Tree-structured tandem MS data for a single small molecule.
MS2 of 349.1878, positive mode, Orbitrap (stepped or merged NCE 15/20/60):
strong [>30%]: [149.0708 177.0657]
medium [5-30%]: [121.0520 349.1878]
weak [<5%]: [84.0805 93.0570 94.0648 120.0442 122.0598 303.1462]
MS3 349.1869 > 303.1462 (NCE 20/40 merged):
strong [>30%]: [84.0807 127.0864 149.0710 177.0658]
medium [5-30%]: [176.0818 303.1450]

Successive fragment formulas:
C17H25N4O4+ -(C2H6O)-> C15H19N4O3+
Adduct	[M+H]+
Formula	C17H24N4O4
Smiles	CCOC(=O)N1CCC(NC(=O)Cn2nc(C3CC3)ccc2=O)CC1
